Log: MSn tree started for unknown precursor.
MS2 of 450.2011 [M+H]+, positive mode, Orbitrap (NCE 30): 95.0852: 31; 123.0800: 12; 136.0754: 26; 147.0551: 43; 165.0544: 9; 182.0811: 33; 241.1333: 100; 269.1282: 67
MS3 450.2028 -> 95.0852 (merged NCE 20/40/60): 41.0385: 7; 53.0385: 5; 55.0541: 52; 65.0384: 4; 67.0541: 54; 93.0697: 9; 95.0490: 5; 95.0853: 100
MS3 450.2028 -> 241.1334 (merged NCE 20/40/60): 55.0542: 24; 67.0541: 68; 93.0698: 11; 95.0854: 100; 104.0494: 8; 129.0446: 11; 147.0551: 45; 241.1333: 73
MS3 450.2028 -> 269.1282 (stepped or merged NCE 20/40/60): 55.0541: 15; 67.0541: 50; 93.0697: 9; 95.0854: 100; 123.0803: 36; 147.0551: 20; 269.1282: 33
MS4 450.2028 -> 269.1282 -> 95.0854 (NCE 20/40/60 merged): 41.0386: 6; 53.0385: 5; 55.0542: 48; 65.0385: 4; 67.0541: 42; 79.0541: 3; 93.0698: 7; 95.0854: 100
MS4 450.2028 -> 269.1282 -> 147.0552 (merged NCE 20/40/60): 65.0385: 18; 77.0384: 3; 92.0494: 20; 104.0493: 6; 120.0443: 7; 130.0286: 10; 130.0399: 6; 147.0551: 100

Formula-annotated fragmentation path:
C25H28N3O5+ -(C18H17N3O5)-> C7H11+
C25H28N3O5+ -(C10H11NO4)-> C15H17N2O+
C25H28N3O5+ -(C9H11NO3)-> C16H17N2O2+ -(C9H6N2O2)-> C7H11+
C25H28N3O5+ -(C9H11NO3)-> C16H17N2O2+ -(C8H10O)-> C8H7N2O+
What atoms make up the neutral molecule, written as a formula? C25H27N3O5. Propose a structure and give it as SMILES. O=C(NC(Cc1ccc(O)cc1)C(=O)O)C1CCC(Cn2cnc3ccccc3c2=O)CC1.
